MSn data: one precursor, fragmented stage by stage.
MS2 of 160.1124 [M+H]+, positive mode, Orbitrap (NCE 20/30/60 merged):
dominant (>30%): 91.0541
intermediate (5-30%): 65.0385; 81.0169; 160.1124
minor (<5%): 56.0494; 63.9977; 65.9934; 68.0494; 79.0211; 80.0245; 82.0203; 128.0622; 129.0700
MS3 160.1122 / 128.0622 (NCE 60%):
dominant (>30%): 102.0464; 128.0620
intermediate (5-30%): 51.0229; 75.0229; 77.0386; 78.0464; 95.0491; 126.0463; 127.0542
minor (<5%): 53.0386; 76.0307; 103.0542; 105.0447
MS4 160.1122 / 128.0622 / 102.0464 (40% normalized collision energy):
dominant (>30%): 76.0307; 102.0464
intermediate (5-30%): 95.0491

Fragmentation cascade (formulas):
C11H14N+, minus CH6N gives C10H8+, minus C2H2 gives C8H6+
- Anyone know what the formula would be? C11H13N
- Top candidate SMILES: C#CCN(C)Cc1ccccc1
- Known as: pargyline
